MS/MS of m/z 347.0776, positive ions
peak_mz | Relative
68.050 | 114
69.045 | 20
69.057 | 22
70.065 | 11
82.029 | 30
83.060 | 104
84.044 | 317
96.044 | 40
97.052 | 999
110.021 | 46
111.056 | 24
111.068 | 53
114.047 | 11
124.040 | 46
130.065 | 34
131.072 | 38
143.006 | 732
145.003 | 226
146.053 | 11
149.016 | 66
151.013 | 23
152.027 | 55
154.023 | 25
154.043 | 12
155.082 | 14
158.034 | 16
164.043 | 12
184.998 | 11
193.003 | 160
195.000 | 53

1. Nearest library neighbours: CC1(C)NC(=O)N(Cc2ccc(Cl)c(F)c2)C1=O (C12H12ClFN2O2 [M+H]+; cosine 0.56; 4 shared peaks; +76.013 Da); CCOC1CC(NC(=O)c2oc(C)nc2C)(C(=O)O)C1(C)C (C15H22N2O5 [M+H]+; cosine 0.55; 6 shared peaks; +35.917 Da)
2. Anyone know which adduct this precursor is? [M+H]+
3. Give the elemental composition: C15H14ClF3N2O2
4. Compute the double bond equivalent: 8
5. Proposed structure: Cc1nc(C)c(C(=O)N(C)C(c2ccc(Cl)cc2)C(F)(F)F)o1
6. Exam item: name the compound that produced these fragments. N-[1-(4-chlorophenyl)-2,2,2-trifluoroethyl]-N,2,4-trimethyl-1,3-oxazole-5-carboxamide
7. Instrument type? Bruker timsTOF Pro 2
8. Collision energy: 60 eV
9. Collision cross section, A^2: 179.1
